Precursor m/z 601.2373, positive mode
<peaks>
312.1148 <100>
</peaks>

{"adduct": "[2M+Na]+", "formula": "C15H19N3OS", "precursor_ion": "C30H38N6NaO2S2+", "rdbe": "8", "instrument": "Bruker timsTOF Pro 2", "collision_energy": "40 eV", "ccs": "241.3"}
